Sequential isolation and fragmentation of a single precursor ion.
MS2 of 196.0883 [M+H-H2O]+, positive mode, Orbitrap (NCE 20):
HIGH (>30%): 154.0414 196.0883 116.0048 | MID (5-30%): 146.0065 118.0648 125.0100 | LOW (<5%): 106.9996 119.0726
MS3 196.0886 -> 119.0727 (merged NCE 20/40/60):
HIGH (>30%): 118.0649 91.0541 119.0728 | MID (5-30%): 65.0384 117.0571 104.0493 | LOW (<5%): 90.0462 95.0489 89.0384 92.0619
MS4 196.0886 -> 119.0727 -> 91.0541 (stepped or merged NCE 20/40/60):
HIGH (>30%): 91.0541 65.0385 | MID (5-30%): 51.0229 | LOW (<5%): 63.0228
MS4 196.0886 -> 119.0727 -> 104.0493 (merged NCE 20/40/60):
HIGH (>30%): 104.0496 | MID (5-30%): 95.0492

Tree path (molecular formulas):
C11H15ClN+ -(C3H6Cl)-> C8H9N+ -(CH2N)-> C7H7+
C11H15ClN+ -(C3H6Cl)-> C8H9N+ -(CH3)-> C7H6N+
Best-fit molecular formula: C11H16ClNO
Structural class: Benzenoids > Benzene and substituted derivatives > Halobenzenes
What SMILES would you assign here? CC(C)NCC(O)c1ccccc1Cl
Molecule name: Clorprenaline
